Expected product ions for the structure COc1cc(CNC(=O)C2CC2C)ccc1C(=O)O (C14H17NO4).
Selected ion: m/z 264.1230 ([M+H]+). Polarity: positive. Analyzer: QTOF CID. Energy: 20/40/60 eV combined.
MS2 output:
77.039  38 <C6H5+>; 83.050  47 <C5H7O+>; 91.055  33 <C7H7+>; 94.042  122 <C6H6O+>; 122.037  145 <C7H6O2+>; 135.044  36 <C8H7O2+>; 137.060  325 <C8H9O2+>; 164.071  50 <C9H10NO2+>; 165.055  464 <C9H9O3+>; 246.113  999 <C14H16NO3+>; 264.124  48 <C14H18NO4+>
